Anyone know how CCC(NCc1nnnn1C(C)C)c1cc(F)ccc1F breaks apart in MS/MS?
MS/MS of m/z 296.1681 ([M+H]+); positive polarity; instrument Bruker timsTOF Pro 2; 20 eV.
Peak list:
184.0939 ... 50 "C10H12F2N+", 155.0674 ... 100 "C9H9F2+", 142.1095 ... 84 "C5H12N5+", 127.0360 ... 86 "C7H5F2+", 113.0827 ... 9 "C4H9N4+", 100.0622 ... 84 "C2H6N5+", 71.0355 ... 4 "CH3N4+"
Ion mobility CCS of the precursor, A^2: 166.2
